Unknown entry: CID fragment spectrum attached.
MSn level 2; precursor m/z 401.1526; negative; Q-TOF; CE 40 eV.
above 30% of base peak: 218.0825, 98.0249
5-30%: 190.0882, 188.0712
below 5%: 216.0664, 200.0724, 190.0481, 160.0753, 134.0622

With [M+HCOO]- as the ion type, we get M = 401.1526 - 44.9982 = 356.1544.
formula_candidates=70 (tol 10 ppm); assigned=C20H21FN2O3; error=+2.2 ppm; rdbe=11
Fragment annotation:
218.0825 C12H12NO3-, loss of C9H10FNO2
216.0664 C12H10NO3-, loss of C9H12FNO2
188.0712 C11H10NO2-, loss of C10H12FNO3
160.0753 C10H10NO-, loss of C11H12FNO4
98.0249 C4H4NO2-, loss of C17H18FNO3
Substructures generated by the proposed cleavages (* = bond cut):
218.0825 *C(=O)CC(*)C(=O)NCc1cccc(CO)c1
216.0664 *C(=O)CC(*)C(=O)NCc1cccc(CO)c1
So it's C(=O)(NCc1cccc(CO)c1)C1CC(=O)N(c2ccc(C)cc2F)C1, which fits C20H21FN2O3.
